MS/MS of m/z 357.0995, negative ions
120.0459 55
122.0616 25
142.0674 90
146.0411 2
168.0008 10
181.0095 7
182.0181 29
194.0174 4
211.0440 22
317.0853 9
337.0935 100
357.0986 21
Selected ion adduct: [M-H]-. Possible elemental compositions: C17H18ClF3N2O (+2.2 ppm), C10H20FN4O7P (+3.9 ppm), C12H23FN2O5S2 (+9.9 ppm); 106 CHNOPSFCl formulas within 10 ppm. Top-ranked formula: C17H18ClF3N2O. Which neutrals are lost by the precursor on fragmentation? FH (hydrogen fluoride) to 337.0935. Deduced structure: O=C(NCCc1c[nH]c2cc(F)c(Cl)cc12)C1CCCC(F)(F)C1. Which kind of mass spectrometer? Bruker timsTOF Pro 2. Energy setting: 40 eV. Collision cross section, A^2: 175.0.
